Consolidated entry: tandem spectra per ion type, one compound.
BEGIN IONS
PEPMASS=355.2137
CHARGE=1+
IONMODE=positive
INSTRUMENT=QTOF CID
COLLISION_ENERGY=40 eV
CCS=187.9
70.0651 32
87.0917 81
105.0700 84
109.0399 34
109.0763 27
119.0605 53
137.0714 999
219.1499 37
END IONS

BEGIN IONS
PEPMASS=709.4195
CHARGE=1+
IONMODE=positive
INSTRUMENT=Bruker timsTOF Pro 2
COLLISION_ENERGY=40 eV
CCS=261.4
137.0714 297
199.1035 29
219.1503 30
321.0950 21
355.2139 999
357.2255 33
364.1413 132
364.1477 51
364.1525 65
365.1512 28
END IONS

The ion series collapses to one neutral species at 354.2064 from 355.2137 as [M+H]+, 354.2061 from 709.4195 as [2M+H]+.
- State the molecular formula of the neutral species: C20H26N4O2
- Label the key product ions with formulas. from the [2M+H]+ precursor, 355.2139 C20H27N4O2+, 137.0714 C7H9N2O+
- Connectivity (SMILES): CC(C)c1[nH]ncc1C(=O)NC1CCN(C(=O)CCc2ccccc2)C1
